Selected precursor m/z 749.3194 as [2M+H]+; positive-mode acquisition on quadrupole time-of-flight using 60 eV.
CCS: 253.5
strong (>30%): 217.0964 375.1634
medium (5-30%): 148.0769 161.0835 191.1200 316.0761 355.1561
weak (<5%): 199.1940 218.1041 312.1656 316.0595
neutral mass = 374.1554
formula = C19H20F2N4O2
fragments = 355.1561 C19H20FN4O2+
rdbe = 11
smiles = c12cccc(=O)n1CC1CC2CN(C(=O)NC(C)c2c(F)cncc2F)C1
